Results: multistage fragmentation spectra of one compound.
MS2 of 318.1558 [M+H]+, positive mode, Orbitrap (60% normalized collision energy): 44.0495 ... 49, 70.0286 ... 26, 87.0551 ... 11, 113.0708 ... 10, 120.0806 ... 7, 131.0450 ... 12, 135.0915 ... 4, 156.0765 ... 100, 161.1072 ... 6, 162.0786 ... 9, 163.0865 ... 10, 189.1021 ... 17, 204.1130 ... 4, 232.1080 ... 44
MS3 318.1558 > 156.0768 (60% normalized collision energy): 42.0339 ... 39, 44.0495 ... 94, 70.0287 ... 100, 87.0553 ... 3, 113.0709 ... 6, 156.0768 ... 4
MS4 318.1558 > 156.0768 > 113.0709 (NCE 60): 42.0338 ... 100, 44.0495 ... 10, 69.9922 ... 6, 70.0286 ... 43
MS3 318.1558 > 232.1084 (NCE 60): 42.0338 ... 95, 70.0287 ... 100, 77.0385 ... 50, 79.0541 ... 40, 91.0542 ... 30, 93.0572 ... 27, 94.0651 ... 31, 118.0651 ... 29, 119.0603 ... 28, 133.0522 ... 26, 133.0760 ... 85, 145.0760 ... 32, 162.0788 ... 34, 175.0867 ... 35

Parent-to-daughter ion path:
C15H20N5O3+ -(C9H10N2O)-> C6H10N3O2+ -(CHNO)-> C5H9N2O+
C15H20N5O3+ -(C3H6N2O)-> C12H14N3O2+
What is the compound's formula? C15H19N5O3
Deduced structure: Cc1nn(CCNC(=O)N2CCNC2=O)c(C)c1-c1ccco1
